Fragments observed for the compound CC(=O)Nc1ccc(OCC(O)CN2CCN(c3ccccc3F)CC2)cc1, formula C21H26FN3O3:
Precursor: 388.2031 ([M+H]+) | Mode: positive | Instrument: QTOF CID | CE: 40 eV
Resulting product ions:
- Major (>30%): 193.1141 150.0718 178.0906 138.0717
- Moderate (5-30%): 219.1295 388.2028 148.0765 114.0918 190.0866 70.0653 191.0975 221.1447
